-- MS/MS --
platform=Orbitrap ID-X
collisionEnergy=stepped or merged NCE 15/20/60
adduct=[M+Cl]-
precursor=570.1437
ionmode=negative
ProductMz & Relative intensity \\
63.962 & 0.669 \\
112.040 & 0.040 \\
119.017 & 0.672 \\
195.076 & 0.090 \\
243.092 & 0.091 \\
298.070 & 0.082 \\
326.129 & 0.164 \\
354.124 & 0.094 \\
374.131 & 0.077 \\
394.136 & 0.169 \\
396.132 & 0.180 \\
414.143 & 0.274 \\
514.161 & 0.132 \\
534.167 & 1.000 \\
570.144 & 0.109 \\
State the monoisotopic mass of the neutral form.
535.1764
Neutral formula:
C23H29F4N3O5S
Give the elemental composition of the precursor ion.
C23H29ClF4N3O5S-
In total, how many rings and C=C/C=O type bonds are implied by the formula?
9
Elucidated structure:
CCC(NC(=O)C(CS(=O)(=O)CC1CC1)NC(c1ccc(F)cc1)C(F)(F)F)C(=O)C(=O)NC1CC1
